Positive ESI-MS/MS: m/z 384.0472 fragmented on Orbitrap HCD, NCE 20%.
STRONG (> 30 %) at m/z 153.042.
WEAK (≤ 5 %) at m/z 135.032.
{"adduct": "[M+H]+", "formula": "C15H8F7NO3", "groups": "carboxylic acid, phenol, aniline nitrogen, benzene ring, trifluoromethyl, aryl fluoride", "name": "Nelonemdaz", "smiles": "O=C(O)c1cc(NCc2c(F)c(F)c(C(F)(F)F)c(F)c2F)ccc1O"}
